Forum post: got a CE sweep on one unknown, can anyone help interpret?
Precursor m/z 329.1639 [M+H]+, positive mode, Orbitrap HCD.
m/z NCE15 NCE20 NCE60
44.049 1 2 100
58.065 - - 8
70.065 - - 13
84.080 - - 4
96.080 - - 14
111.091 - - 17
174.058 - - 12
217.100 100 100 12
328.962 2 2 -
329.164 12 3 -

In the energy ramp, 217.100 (C9H17N2O2S+) starts as the base peak and 44.049 (C2H6N+) ends as it.
Composition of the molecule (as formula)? C14H24N4O3S. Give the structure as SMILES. n1c(C(C)C)noc1CN1CCC(NS(=O)(=O)C2CC2)CC1.
